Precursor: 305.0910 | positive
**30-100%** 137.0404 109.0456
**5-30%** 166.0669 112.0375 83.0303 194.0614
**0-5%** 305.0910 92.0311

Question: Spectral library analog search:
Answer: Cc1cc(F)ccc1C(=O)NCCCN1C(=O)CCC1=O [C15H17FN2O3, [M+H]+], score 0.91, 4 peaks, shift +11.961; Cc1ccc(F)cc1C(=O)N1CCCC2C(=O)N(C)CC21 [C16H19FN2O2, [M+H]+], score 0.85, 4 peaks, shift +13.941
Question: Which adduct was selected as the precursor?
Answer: [M+H]+
Question: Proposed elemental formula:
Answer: C13H12F4N2O2
Question: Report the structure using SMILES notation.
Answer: Cc1cc(F)cc(C(=O)N2CC(=O)N(CC(F)(F)F)C2)c1
Question: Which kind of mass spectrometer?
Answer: Bruker timsTOF Pro 2
Question: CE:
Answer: stepped 20/40/60 eV
Question: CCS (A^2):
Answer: 166.4
